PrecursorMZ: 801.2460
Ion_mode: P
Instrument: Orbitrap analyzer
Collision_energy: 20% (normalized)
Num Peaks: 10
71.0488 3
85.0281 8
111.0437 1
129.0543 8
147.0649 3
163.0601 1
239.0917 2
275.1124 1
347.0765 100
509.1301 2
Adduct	[M+H]+
Formula	C35H44O21
Fragments	347.0765 C17H15O8+; 147.0649 C6H11O4+; 129.0543 C6H9O3+; 85.0281 C4H5O2+
Smiles	COc1cc(-c2oc3cc(O)c(OC)c(O)c3c(=O)c2OC2OC(COC3OC(C)C(O)C(O)C3O)C(O)C(O)C2OC2OC(C)C(O)C(O)C2O)ccc1O
